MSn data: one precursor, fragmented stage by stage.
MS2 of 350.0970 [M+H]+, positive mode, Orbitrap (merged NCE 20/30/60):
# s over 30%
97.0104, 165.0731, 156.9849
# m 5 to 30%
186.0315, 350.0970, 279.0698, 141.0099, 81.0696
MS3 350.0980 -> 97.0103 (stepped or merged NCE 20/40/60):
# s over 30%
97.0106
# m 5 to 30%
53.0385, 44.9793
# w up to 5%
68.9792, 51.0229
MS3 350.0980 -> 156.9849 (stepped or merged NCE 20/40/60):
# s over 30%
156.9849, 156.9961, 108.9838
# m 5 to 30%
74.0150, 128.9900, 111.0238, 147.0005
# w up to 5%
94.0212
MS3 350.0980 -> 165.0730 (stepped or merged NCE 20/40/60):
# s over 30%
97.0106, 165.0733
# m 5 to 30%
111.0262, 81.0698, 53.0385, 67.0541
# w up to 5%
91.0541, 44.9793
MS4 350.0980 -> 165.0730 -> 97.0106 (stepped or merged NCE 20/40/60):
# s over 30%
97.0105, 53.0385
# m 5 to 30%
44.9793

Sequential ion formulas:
C18H21ClNO2S+ -(C13H16ClNO2)-> C5H5S+
C18H21ClNO2S+ -(C8H8ClNO2)-> C10H13S+ -(C5H8)-> C5H5S+
{"formula": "C18H20ClNO2S", "smiles": "O=C(COc1ccc(Cl)cc1)NCC1(c2ccsc2)CCCC1"}
